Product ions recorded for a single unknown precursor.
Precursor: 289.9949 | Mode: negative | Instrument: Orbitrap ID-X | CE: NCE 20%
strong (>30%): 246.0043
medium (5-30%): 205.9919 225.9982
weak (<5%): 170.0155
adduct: [M-H]-
formula: C10H5ClF3N3O2
smiles: O=C(O)c1cnn(-c2ncccc2Cl)c1C(F)(F)F
